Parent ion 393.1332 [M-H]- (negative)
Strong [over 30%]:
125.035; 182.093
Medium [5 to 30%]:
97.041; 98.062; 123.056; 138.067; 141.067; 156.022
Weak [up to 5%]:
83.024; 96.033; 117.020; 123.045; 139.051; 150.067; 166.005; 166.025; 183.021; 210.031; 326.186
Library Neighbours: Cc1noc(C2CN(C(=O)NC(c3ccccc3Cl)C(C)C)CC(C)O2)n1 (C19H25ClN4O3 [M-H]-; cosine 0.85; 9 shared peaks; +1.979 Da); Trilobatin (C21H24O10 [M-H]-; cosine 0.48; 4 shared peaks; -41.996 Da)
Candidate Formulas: C18H23ClN4O4 (-0.8 ppm), C15H23F5O6 (-2.5 ppm), C13H20F6N4O3 (-8.8 ppm); 154 CHNOPSFCl formulas within 10 ppm
Formula: C18H23ClN4O4
Smiles: CCOc1cc(Cl)ccc1CNC(=O)N1CC(C)OC(c2nc(C)no2)C1
Instrument: Bruker timsTOF Pro 2
Collision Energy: 40 eV
Ccs: 199.4
